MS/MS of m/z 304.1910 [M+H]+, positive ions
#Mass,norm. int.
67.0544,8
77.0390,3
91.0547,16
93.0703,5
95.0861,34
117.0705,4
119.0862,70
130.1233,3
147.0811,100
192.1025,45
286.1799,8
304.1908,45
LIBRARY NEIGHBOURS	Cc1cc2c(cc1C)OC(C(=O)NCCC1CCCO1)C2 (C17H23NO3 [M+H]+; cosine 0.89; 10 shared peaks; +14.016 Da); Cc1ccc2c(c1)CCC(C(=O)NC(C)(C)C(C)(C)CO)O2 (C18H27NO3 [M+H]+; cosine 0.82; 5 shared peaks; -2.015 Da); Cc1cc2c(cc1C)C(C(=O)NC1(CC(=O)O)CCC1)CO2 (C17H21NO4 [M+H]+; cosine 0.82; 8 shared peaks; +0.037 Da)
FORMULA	C18H25NO3
FRAGMENTS	192.1025 C11H14NO2+, 147.0811 C10H11O+, 119.0862 C9H11+
RDBE	7
SMILES	Cc1cc2c(cc1C)OC(C(=O)NC1CCC(CO)CC1)C2
INSTRUMENT	Bruker timsTOF Pro 2
COLLISION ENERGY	stepped 20/40/60 eV
CCS	178.5
